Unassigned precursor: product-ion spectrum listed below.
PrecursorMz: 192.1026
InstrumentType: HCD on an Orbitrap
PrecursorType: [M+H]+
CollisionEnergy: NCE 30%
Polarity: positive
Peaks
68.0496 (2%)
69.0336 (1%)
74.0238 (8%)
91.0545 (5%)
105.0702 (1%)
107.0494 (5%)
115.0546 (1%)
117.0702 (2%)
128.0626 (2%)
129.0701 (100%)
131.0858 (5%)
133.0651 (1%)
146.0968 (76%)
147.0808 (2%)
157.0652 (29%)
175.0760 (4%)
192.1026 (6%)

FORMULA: C11H13NO2
SMILES: O=C(O)C1CCC(c2ccccc2)N1
NAME: (2R,5R)-5-Phenylpyrrolidine-2-carboxylic acid
